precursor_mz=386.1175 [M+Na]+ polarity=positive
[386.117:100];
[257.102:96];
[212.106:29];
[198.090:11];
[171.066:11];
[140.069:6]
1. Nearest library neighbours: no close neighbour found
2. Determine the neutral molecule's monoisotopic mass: 363.1282
3. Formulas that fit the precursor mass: C19H19F2NO4 (+0.2 ppm), C12H16F3N7O3 (+4.4 ppm), C17H27ClFNS2 (+7.0 ppm); 89 CHNOPSFCl formulas within 10 ppm
4. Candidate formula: C19H19F2NO4
5. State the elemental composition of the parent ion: C19H19F2NNaO4+
6. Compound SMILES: CC(CNC(=O)C(Oc1ccc(F)c(F)c1)c1ccccc1)CC(=O)O
7. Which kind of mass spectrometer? Bruker timsTOF Pro 2
8. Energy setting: stepped 20/40/60 eV
9. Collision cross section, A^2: 190.5
